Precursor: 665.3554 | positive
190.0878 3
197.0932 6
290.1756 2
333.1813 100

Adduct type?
[2M+H]+
Formula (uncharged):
C18H24N2O4
Major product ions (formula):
333.1813 C18H25N2O4+; 197.0932 C9H13N2O3+; 190.0878 C11H12NO2+
Molecular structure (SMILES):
c1cc(C2NC(=O)NC(C)=C2C(=O)OC(C)C)ccc1OCCC
So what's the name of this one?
propan-2-yl 6-methyl-2-oxo-4-(4-propoxyphenyl)-1,2,3,4-tetrahydropyrimidine-5-carboxylate
Which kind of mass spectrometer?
Bruker timsTOF Pro 2
Which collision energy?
20 eV
Collision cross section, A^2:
272.2
